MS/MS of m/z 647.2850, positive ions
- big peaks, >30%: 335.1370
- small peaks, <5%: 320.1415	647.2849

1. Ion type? [2M+Na]+
2. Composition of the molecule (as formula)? C18H20N2O3
3. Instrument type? Bruker timsTOF Pro 2
4. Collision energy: 20 eV
5. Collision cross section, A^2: 248.0
